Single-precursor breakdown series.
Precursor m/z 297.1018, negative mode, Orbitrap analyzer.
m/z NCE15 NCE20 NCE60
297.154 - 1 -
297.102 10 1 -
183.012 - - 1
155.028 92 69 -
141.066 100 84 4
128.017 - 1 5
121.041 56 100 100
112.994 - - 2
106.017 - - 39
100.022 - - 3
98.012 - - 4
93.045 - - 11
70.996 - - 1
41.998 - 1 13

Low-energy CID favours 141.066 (C6H9N2O2-), whereas high-energy CID favours 121.041 (C6H5N2O-).
Which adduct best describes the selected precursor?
[M-H]-
Write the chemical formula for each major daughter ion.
155.028 C6H7N2OS-; 141.066 C6H9N2O2-; 121.041 C6H5N2O-; 93.045 C5H5N2-; 41.998 CNO-
Which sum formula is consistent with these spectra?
C12H18N4O3S
Structural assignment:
CNC(=O)c1ccsc1NC(=O)NC(C(N)=O)C(C)C
